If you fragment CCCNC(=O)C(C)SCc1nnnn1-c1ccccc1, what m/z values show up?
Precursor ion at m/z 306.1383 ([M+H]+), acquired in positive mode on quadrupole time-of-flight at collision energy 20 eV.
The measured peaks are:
over 30%: 72.081, 131.061, 160.080, 163.033, 247.065
5 to 30%: 146.064, 219.067
CCS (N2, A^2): 172.8
